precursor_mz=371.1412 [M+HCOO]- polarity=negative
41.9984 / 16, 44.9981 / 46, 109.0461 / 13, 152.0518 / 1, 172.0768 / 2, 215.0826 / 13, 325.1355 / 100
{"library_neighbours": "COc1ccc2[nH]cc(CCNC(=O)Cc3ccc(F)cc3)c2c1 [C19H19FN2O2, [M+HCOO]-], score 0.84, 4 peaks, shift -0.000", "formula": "C19H19FN2O2", "fragments": "325.1355 C19H18FN2O2-, 109.0461 C7H6F-, 41.9984 CNO-", "rdbe": "11", "smiles": "O=C(Cc1cccc(F)c1)NC1CCC(=O)NC1c1ccccc1", "instrument": "Orbitrap ID-X", "collision_energy": "20% (normalized)"}
